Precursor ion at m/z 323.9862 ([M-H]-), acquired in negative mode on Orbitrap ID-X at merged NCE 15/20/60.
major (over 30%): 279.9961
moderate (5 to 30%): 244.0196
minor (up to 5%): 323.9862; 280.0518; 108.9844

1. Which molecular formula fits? C11H13Cl2NO4S
2. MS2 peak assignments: 279.9961 C10H12Cl2NO2S-, 244.0196 C10H11ClNO2S-
3. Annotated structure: CC(C)CNS(=O)(=O)c1cc(C(=O)O)c(Cl)cc1Cl
